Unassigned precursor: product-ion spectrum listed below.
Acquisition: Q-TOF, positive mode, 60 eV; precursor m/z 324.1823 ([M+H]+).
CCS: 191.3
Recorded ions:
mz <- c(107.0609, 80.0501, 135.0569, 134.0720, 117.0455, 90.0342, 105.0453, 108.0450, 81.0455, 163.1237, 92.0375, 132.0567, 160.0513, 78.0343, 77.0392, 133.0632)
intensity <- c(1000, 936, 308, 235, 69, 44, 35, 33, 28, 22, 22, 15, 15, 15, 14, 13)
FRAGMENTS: 135.0569 C7H7N2O+, 134.0720 C7H8N3+, 107.0609 C6H7N2+
FORMULA: C18H21N5O
GROUPS: amide; benzene ring; pyrazole
SMILES: CC(C)Cn1ncc(C(=O)Nc2cccc3cn[nH]c23)c1C1CC1
